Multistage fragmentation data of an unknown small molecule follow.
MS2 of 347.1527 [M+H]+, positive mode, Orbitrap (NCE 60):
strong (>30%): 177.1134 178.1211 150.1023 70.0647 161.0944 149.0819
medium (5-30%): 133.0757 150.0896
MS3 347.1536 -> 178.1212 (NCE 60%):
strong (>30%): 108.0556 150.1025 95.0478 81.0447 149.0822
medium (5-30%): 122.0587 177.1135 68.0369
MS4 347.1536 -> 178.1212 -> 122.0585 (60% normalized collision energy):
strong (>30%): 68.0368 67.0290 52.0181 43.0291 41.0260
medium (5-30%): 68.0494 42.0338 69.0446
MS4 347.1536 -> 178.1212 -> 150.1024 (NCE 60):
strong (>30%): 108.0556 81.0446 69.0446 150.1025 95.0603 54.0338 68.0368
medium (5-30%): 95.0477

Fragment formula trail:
C17H23N4O2S+ -(C8H9O2S)-> C9H14N4+ -(C4H8)-> C5H6N4+
C17H23N4O2S+ -(C8H9O2S)-> C9H14N4+ -(CH2N)-> C8H12N3+
{"formula": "C17H22N4O2S", "smiles": "CCc1ccc(S(=O)(=O)NCc2nccc(N3CCCC3)n2)cc1"}
